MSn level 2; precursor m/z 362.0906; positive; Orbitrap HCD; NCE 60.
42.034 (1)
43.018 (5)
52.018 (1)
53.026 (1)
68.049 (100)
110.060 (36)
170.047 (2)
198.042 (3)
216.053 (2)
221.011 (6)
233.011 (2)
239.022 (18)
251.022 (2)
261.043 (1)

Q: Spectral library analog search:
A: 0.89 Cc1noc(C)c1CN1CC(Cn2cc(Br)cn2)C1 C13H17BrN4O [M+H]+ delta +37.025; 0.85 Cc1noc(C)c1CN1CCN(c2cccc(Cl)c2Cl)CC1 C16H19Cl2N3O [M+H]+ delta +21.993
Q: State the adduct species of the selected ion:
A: [M+H]+
Q: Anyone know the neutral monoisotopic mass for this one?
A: 361.0829
Q: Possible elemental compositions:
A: C10H16ClN9O2S (-0.8 ppm), C17H16ClN3O4 (+1.1 ppm), C10H22Cl2N5O3P (-1.1 ppm), C12H16ClF4N3O3 (+4.7 ppm); 53 CHNOPSFCl formulas within 5 ppm
Q: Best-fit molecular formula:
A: C17H16ClN3O4
Q: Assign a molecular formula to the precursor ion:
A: C17H17ClN3O4+
Q: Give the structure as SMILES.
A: COC(=O)c1c(NCc2c(C)noc2C)c2cccc(Cl)c2[nH]c1=O
